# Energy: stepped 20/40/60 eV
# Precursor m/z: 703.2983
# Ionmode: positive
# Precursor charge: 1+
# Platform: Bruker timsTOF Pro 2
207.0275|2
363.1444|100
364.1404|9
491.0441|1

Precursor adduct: [2M+Na]+
Give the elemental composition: C18H20N4O3
Precursor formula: C36H40N8NaO6+
Substructures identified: amide, benzene ring, piperidine
Annotation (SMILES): O=C(c1cccc2c1OCCO2)N1CCC(Nc2cccnn2)CC1
